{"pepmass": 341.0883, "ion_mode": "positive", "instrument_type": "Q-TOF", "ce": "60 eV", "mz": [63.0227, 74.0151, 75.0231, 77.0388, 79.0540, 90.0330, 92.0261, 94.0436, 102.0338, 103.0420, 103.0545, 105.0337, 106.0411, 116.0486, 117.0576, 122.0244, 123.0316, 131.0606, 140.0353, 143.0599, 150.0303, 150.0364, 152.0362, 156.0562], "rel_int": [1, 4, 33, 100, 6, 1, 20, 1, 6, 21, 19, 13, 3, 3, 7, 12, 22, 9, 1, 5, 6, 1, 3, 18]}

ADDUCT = [M+H]+
FORMULA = C16H12N4O5
FRAGMENTS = 103.0420 C7H5N+, 77.0388 C6H5+, 75.0231 C6H3+
GROUPS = amide, nitro, benzene ring
SMILES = O=C(COc1ccc([N+](=O)[O-])cc1)Nc1nonc1-c1ccccc1
